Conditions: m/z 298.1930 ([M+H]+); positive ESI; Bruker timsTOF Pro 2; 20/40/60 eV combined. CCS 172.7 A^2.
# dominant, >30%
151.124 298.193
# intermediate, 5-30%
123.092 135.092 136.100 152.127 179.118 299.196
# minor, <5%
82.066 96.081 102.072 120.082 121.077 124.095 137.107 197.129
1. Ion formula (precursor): C15H25FN3O2+
2. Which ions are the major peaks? 179.118 C10H15N2O+, 151.124 C9H15N2+, 136.100 C8H12N2+, 135.092 C8H11N2+, 123.092 C7H11N2+
3. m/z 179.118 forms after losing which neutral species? C5H10FNO
4. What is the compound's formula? C15H24FN3O2
5. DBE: 5
6. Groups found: amide; alcohol; pyrrolidine; pyrazole
7. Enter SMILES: CCc1nn(C)c(CC)c1CC(=O)N1CC(F)CC1CO
8. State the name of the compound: 2-(3,5-diethyl-1-methyl-1H-pyrazol-4-yl)-1-[(2S,4S)-4-fluoro-2-(hydroxymethyl)pyrrolidin-1-yl]ethan-1-one
